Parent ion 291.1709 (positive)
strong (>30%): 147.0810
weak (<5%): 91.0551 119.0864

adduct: [M+H]+
neutral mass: 290.1630
formula: C16H22N2O3
groups: amide; methoxy; tertiary amine; benzene ring; morpholine
smiles: COc1ccccc1C=CCN1CCOC(C)C1C(N)=O
name: (2R,3S)-4-[3-(2-methoxyphenyl)prop-2-en-1-yl]-2-methylmorpholine-3-carboxamide
instrument: Bruker timsTOF Pro 2
collision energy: 20 eV
ccs: 242.3
